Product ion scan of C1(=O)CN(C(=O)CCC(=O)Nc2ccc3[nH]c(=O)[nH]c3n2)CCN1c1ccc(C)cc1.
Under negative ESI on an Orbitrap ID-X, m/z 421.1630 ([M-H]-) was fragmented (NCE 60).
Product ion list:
41.9981|0.10,107.0247|0.02,122.0355|0.60,149.0463|1.00,160.0510|0.05,175.0256|0.03,185.0459|0.02,187.0617|0.04,188.0466|0.02,231.0517|0.05
